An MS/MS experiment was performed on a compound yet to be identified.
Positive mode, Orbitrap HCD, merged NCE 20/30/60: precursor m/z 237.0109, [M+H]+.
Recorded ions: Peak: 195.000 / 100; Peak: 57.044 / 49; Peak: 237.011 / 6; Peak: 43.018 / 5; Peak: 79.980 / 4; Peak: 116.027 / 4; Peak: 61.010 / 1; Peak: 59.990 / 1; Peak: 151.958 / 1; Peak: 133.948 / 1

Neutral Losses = C2H2O (ketene) to 195.000
Formula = C5H8N4O3S2
Smiles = S(N)(=O)(=O)c1nn(C)c(=NC(C)=O)s1
Name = methazolamide
